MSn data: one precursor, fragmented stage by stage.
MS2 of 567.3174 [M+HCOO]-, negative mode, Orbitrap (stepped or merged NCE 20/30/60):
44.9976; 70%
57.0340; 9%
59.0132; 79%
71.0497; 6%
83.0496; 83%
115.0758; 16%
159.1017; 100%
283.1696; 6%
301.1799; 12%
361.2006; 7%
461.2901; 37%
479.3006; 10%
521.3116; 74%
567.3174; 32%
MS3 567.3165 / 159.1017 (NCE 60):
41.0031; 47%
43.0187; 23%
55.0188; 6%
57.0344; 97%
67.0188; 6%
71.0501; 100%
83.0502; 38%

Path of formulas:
C30H47O10-, minus C22H32O7 gives C8H15O3-
Formula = C29H46O8
Smiles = CC(=O)OC1CC2C(=O)C=C3C(CCC4(C)C(C(C)(O)C(O)CCC(C)(C)O)CCC34O)C2(C)CC1O
Name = 3-O-Acetyl-20-hydroxyecdysone
